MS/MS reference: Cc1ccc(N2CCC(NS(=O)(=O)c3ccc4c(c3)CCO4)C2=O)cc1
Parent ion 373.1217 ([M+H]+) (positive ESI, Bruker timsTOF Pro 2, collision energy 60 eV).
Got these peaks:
BIG PEAKS [above 30% of base peak]: 91.055, 119.050, 135.045. MID-SIZE PEAKS [5-30%]: 77.039, 107.050, 167.017. SMALL PEAKS [below 5%]: 65.040, 79.055, 111.027, 120.082, 138.985, 147.056.
